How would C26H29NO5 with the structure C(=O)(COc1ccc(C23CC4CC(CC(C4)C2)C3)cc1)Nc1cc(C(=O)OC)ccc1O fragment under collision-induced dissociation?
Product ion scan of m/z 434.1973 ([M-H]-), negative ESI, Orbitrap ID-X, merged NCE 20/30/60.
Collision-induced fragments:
          idx       Ion m/z    I(rel) (%)
=========================================
            1       107.037             4
            2       151.027             4
            3       166.051            16
            4       176.035             6
            5       178.051            28
            6       206.045            92
            7       227.143           100
            8       434.196            98
